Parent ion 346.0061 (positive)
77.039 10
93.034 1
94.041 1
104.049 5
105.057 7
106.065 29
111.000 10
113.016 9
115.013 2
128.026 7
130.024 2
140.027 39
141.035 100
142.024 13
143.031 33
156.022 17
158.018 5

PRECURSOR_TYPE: [M+H]+. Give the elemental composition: C14H13Cl2NO3S. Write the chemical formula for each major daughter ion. 140.027 C7H7ClN+; 111.000 C6H4Cl+; 106.065 C7H8N+. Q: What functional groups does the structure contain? methoxy, aniline nitrogen, sulfonamide, benzene ring, aryl chloride. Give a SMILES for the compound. COc1ccc(Cl)cc1S(=O)(=O)Nc1cccc(Cl)c1C. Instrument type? Bruker timsTOF Pro 2. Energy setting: 40 eV. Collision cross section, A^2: 173.3.
